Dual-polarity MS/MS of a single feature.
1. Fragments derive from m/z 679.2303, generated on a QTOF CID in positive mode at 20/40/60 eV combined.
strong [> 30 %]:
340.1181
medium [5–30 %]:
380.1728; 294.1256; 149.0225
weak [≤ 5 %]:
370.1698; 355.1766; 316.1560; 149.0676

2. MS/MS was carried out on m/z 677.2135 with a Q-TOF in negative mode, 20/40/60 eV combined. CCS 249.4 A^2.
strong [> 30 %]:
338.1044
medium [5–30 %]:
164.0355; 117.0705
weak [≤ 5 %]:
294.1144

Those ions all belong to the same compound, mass 339.1115 from 679.2303 as [2M+H]+; 339.1104 from 677.2135 as [2M-H]-.
1. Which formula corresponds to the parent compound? C19H17NO5
2. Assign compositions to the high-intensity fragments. from the [2M-H]- precursor, 338.1044 C19H16NO5-, 164.0355 C8H6NO3-, 117.0705 C9H9-
3. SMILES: O=C(O)C1CN(C(=O)c2cccc3c2OCO3)CC1c1ccccc1
